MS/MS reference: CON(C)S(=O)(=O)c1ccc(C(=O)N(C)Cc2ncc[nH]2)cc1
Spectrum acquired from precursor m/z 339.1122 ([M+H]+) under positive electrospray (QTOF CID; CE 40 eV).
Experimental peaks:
strong (>30%): 81.0453 [C4H5N2+] 104.0261 135.0685 215.1065
medium (5-30%): 144.0688 156.0692
weak (<5%): 105.0576 [C7H7N+] 110.0724 [C5H8N3+] 121.0290 132.0451 [C8H6NO+] 133.0529 134.0606 [C8H8NO+] 163.0878 164.0953 168.9960 [C7H5O3S+] 228.0334 [C9H10NO4S+]
CCS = 187.3
